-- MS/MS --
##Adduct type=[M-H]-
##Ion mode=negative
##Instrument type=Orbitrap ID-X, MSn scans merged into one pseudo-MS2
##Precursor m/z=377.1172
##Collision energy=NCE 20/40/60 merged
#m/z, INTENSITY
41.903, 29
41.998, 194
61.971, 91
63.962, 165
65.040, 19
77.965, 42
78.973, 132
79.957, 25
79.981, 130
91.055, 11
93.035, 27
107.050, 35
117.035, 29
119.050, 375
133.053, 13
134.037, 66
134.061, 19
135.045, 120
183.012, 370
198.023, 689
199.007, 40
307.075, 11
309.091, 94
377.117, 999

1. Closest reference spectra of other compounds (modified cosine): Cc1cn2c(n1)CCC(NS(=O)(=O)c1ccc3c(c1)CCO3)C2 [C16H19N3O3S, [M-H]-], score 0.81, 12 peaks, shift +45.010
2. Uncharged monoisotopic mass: 378.1249
3. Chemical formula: C18H22N2O5S
4. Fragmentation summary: 198.023 C8H8NO3S-, 183.012 C8H7O3S-, 119.050 C8H7O-
5. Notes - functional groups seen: amide, sulfonamide, benzene ring, piperidine
6. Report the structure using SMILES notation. O=C(NS(=O)(=O)c1ccc2c(c1)CCO2)C1CCN(C(=O)C2CC2)CC1
